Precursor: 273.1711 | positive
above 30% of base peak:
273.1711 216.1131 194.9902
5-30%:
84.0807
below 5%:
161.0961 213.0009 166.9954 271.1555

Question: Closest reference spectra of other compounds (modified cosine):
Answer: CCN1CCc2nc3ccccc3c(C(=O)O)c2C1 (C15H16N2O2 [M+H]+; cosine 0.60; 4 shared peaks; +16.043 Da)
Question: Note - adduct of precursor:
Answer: [M+H]+
Question: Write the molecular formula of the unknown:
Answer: C15H20N4O
Question: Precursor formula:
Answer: C15H21N4O+
Question: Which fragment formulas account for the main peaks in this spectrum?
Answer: 216.1131 C12H14N3O+; 84.0807 C5H10N+
Question: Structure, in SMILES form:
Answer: COc1ccc2nc(N3CCN(C)CC3)c(C)nc2c1
Question: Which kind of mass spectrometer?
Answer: Orbitrap ID-X
Question: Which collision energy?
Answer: NCE 20%
